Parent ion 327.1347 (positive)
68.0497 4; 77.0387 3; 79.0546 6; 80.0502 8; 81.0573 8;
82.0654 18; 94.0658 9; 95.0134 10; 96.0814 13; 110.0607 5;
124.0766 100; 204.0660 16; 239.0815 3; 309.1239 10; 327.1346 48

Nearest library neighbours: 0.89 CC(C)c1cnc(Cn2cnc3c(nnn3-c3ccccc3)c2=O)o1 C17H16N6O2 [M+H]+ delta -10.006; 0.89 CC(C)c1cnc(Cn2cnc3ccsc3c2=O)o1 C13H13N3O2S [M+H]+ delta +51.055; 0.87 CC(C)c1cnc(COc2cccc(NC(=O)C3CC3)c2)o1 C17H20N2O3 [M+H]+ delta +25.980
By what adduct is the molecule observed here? [M+H]+
Exact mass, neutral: 326.1267
Assigned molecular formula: C18H18N2O4
Structure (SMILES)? c1(COc2cccc(NC(=O)c3ccco3)c2)ncc(C(C)C)o1
MS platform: Bruker timsTOF Pro 2
Collision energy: stepped 20/40/60 eV
Collision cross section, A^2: 176.6
